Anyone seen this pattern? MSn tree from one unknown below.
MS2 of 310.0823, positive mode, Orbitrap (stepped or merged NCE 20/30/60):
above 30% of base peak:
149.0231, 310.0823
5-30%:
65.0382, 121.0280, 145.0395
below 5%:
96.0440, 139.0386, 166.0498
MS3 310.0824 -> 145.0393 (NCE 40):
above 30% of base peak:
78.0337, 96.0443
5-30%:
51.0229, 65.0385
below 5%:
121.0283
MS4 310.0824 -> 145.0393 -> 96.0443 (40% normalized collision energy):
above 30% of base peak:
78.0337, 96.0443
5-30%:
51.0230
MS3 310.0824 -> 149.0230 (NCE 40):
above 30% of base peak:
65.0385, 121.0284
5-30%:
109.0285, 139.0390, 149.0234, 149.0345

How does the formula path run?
C16H12N3O4+ -(C8H7NO3)-> C8H5N2O+
C16H12N3O4+ -(C8H7N3O)-> C8H5O3+
ADDUCT	[M+H]+
FORMULA	C16H11N3O4
SMILES	O=C(Nc1cc(-c2ccccn2)no1)c1ccc2c(c1)OCO2
NAME	N-[3-(PYRIDIN-2-YL)-1,2-OXAZOL-5-YL]-2H-1,3-BENZODIOXOLE-5-CARBOXAMIDE
